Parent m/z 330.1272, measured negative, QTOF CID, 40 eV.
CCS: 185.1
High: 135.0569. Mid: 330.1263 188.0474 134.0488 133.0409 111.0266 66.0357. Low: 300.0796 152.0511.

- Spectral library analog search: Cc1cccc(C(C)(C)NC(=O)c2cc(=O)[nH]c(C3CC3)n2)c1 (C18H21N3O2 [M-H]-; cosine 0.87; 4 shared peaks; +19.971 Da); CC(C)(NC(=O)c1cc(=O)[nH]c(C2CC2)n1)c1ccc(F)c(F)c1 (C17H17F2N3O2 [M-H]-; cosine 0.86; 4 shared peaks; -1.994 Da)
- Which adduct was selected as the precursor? [M-H]-
- Mass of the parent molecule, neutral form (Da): 331.1332
- Elemental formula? C17H18FN3O3
- Elemental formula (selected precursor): C17H17FN3O3-
- Sum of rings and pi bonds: 10
- Contained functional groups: amide; methoxy; benzene ring; pyrimidine; aryl fluoride
- Name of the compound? 2-cyclopropyl-N-[1-(5-fluoro-2-methoxyphenyl)ethyl]-6-oxo-1,6-dihydropyrimidine-4-carboxamide
- Structural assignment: COc1ccc(F)cc1C(C)NC(=O)c1cc(=O)[nH]c(C2CC2)n1
